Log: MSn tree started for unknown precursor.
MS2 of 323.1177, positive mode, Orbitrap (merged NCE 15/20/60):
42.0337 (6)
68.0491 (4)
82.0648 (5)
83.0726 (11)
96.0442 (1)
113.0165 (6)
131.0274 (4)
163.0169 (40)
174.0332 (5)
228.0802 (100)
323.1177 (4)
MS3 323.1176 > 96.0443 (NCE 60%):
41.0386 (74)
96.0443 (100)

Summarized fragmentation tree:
C14H19N4O3S+ -(C9H13N3O2S)-> C5H6NO+
{"adduct": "[M+H]+", "formula": "C14H18N4O3S", "smiles": "c1cnccc1OC1CCCN(S(=O)(=O)c2cn(C)cn2)C1"}
